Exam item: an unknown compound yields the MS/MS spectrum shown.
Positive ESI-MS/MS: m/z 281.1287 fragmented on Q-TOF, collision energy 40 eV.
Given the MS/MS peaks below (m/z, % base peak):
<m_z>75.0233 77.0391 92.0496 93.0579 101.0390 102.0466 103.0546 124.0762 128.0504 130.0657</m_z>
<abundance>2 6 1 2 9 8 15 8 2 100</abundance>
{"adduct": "[M+H]+", "formula": "C17H16N2O2", "smiles": "C#Cc1cccc(NCC(=O)Nc2ccc(OC)cc2)c1"}
